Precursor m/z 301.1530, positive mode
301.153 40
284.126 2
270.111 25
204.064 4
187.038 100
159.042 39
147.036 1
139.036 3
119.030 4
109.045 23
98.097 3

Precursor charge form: [M+H]+. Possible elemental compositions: C10H17FN8O2 (-0.4 ppm), C15H19F3N2O (+2.6 ppm), C13H24F3O2P (-2.9 ppm), C9H21FN4O6 (+4.0 ppm), C10H26ClN4O2P (-8.2 ppm); 30 CHNOPSFCl formulas within 10 ppm. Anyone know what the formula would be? C15H19F3N2O. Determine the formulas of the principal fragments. 270.111 C14H15F3NO+; 187.038 C9H6F3O+; 159.042 C8H6F3+. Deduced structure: Cc1ccc(C(=O)N(C)C2(CN)CCC2)cc1C(F)(F)F. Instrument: Bruker timsTOF Pro 2. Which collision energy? stepped 20/40/60 eV. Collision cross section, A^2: 171.9.
